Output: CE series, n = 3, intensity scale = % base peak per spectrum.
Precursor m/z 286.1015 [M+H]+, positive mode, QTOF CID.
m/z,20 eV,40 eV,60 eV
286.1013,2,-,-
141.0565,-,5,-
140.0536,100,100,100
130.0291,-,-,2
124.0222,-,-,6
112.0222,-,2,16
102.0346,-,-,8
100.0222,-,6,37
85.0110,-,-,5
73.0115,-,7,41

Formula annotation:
C15H15N3OS
Identify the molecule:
3-cyano-N-[2-(5-methyl-1,3-thiazol-2-yl)propan-2-yl]benzamide
Propose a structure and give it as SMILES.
Cc1cnc(C(C)(C)NC(=O)c2cccc(C#N)c2)s1
